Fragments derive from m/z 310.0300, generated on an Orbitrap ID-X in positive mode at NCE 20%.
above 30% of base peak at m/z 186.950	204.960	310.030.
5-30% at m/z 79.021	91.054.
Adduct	[M+H]+
Neutral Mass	309.0225
Formula	C11H12BrN5O
Fragments	186.950 C5H4BrN2O+
Smiles	Cc1cc(C)nc(NC(=O)c2nn(C)cc2Br)n1
